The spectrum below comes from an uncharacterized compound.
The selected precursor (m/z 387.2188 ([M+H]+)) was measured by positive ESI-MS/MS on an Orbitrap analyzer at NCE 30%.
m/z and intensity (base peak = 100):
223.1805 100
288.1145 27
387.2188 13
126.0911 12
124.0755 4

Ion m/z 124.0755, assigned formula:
C7H10NO+
What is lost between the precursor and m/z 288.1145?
C6H13N
Suggest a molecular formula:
C21H27FN4O2
Double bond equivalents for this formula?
10
Annotated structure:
O=C(NC1CCCCC1)C1CCN(Cc2noc(-c3ccc(F)cc3)n2)CC1
Can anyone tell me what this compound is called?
N-cyclohexyl-1-{[5-(4-fluorophenyl)-1,2,4-oxadiazol-3-yl]methyl}piperidine-4-carboxamide
